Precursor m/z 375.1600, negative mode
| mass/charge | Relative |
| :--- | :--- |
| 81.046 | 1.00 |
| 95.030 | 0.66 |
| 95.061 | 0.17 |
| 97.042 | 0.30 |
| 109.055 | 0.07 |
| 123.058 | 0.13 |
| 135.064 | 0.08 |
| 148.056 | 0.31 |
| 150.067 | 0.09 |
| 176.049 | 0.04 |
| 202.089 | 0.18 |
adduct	[M+HCOO]-
candidate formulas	C23H22O2 (-0.6 ppm), C15H24ClFN4O (-1.4 ppm), C18H22F4O (+3.4 ppm), C16H19FN6O (+4.1 ppm), C15H23FN2O5 (+8.2 ppm); 45 CHNOPSFCl formulas within 10 ppm
formula	C16H19FN6O
fragments	148.056 C9H7FN-; 95.030 C6H4F-; 81.046 C4H5N2-
groups	urea, benzene ring, aryl fluoride
smiles	CC(NC(=O)NC1CC1c1ccc(F)cc1)c1nnnn1C1CC1
name	1-[1-(1-cyclopropyl-1H-1,2,3,4-tetrazol-5-yl)ethyl]-3-[(1R,2S)-2-(4-fluorophenyl)cyclopropyl]urea
instrument	Bruker timsTOF Pro 2
collision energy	60 eV
ccs	189.7
